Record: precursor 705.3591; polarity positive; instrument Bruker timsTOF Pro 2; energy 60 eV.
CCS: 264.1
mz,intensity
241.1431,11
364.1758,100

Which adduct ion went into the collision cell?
[2M+Na]+
Composition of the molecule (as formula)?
C18H23N5O2
Give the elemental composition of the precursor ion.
C36H46N10NaO4+
